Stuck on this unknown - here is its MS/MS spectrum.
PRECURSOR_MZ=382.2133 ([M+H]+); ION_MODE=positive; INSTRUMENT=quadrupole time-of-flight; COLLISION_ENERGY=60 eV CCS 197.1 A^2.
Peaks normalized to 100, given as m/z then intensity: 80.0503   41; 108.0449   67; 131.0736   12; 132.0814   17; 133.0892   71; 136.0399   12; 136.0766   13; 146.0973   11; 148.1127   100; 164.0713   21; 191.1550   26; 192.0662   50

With [M+H]+ as the ion type, we get M = 382.2133 - 1.0073 = 381.2060.
Entry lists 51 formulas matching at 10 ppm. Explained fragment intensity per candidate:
C19H28FN3O4 -0.9 ppm, 100%
C22H27N3O3 +2.1 ppm, 100%
C17H28ClN7O +4.3 ppm, 100%
C16H28N7O2P +4.8 ppm, 100%
C19H31N3O3S -6.8 ppm, 100%
Parsimony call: C22H27N3O3 (+2.1 ppm, RDBE 11) beats C19H28FN3O4, which covers the fragments equally but needs more heteroatom kinds.
Annotated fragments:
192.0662 C10H10NO3+, loss of C12H18N2
191.1550 C12H19N2+, loss of C10H9NO3
164.0713 C9H10NO2+, loss of C13H18N2O
148.1127 C10H14N+, loss of C12H14N2O3
133.0892 C9H11N+, loss of C13H17N2O3
108.0449 C6H6NO+, loss of C16H22N2O2
80.0503 C5H6N+, loss of C17H22N2O3
Substructures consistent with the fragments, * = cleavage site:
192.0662 *C(=O)c1cc(NC(=O)CC)ccc1O
191.1550 *N1CCN(c2cccc(C)c2C)CC1
164.0713 *c1cc(NC(=O)CC)ccc1O
108.0449 *Nc1ccc(O)c(*)c1
Final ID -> CCC(=O)Nc1ccc(O)c(C(=O)N2CCN(c3cccc(C)c3C)CC2)c1 | C22H27N3O3
